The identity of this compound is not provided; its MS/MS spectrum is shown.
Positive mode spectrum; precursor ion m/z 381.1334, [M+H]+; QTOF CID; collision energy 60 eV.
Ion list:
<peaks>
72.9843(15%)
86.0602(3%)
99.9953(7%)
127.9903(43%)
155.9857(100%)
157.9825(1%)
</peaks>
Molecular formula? C17H21ClN4O4. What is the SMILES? Cc1nnc(C2CC(O)CN2C(=O)c2cnc(OCC(C)C)c(Cl)c2)o1. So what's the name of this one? (3R,5R)-1-[5-chloro-6-(2-methylpropoxy)pyridine-3-carbonyl]-5-(5-methyl-1,3,4-oxadiazol-2-yl)pyrrolidin-3-ol.
